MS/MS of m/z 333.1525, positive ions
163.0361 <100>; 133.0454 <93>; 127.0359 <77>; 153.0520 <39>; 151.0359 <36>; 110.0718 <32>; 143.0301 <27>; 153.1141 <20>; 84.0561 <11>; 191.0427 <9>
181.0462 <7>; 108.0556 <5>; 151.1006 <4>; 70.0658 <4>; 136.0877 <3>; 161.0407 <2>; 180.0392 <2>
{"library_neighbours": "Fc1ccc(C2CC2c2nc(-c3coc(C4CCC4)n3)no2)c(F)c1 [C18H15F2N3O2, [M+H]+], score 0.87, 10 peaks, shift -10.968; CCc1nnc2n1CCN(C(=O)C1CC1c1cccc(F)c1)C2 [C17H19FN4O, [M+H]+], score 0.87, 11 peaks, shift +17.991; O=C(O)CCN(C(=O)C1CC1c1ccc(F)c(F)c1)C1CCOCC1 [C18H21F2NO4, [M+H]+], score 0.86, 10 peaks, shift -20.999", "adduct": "[M+H]+", "neutral_mass": "332.1449", "formula": "C17H18F2N4O", "smiles": "O=C(C1CC1c1ccc(F)cc1F)N1CCN(c2ncc[nH]2)CC1", "instrument": "Bruker timsTOF Pro 2", "collision_energy": "60 eV", "ccs": "171.8"}
